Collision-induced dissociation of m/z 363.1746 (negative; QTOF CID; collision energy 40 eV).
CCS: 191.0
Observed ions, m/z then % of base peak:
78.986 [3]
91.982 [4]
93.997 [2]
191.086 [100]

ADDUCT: [M-H]-
FORMULA: C19H28N2O3S
SMILES: c1cc(CC(=O)N2CCCCC2CNS(C)(=O)=O)cc2c1CCCC2
